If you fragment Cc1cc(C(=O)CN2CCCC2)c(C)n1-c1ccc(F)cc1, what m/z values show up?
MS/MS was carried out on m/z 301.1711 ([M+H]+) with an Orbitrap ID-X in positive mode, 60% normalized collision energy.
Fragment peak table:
major, > 30 % | 84.080
moderate, 5–30 % | 202.103
minor, ≤ 5 % | 42.034	55.054	188.087
